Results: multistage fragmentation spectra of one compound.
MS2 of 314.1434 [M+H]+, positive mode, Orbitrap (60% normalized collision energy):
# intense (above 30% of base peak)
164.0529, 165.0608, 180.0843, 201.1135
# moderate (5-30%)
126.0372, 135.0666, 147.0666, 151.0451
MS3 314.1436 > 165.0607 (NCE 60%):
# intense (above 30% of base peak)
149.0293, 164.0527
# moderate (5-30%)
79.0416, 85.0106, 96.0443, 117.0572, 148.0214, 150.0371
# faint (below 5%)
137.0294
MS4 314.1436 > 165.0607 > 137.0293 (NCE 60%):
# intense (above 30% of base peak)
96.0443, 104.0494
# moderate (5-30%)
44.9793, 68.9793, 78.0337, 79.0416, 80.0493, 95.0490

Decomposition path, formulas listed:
C16H20N5S+ -(C7H9N4)-> C9H11NS+ -(C2H4)-> C7H7NS+
Q: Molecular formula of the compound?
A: C16H19N5S
Q: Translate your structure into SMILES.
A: CCc1csc(C2CCCN(c3ncnc4[nH]ccc34)C2)n1
